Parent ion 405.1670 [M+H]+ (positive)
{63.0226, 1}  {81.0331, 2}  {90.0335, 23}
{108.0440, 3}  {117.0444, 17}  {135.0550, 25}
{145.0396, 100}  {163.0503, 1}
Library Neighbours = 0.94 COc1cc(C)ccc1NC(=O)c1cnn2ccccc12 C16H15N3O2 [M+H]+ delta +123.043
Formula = C21H20N6O3
Fragments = 135.0550 C7H7N2O+; 90.0335 C6H4N+
Smiles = O=C1COCC(CC2CN(C(=O)c3cccc(-n4cnnn4)c3)c3ccccc32)N1
Instrument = Orbitrap ID-X
Collision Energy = stepped or merged NCE 20/30/60
